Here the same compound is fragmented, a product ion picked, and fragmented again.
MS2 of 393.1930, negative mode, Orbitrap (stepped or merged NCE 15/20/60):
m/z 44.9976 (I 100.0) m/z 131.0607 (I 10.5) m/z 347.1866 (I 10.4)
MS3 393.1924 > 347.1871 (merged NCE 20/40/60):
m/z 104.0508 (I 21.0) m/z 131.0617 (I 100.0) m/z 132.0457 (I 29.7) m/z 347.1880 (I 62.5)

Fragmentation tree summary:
C22H25N4O3- -(CH2O2)-> C21H23N4O-
Fragmented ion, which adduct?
[M+HCOO]-
What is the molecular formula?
C21H24N4O
Inferred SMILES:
c1ccc2nc(C3CCCCN3C(=O)NCc3ccccc3)n(C)c2c1
